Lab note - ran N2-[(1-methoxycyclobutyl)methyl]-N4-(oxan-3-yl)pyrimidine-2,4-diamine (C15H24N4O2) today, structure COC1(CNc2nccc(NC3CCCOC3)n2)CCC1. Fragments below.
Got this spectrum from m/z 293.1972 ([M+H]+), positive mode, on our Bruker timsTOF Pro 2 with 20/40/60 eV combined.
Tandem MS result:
TALL (> 30 %) | 293.1978 [C15H25N4O2+], 261.1713 [C14H21N4O+]
MEDIUM (5–30 %) | 177.1137 [C9H13N4+], 233.1402 [C12H17N4O+], 149.0825 [C7H9N4+], 111.0669 [C4H7N4+]
SHORT (≤ 5 %) | 94.0406 [C4H4N3+], 195.1244 [C9H15N4O+], 162.0906, 161.0835 [C8H9N4+], 148.0755, 123.0671 [C5H7N4+]
